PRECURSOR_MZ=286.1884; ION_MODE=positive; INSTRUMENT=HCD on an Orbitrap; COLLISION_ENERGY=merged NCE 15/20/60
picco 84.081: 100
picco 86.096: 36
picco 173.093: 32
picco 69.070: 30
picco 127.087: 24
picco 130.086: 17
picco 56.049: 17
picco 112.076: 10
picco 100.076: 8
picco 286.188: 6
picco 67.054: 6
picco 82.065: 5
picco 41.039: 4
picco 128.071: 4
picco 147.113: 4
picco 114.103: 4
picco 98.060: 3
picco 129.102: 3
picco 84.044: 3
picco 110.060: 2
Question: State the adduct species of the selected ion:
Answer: [M+H]+
Question: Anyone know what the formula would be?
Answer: C12H23N5O3
Question: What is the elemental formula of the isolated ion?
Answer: C12H24N5O3+
Question: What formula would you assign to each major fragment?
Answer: 173.093 C7H13N2O3+, 130.086 C6H12NO2+, 127.087 C6H11N2O+, 112.076 C6H10NO+, 86.096 C5H12N+, 84.081 C5H10N+, 69.070 C5H9+, 56.049 C3H6N+
Question: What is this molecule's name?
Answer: DiZPK
Question: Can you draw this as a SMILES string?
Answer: CC1(CCCNC(=O)NCCCCC(N)C(=O)O)N=N1
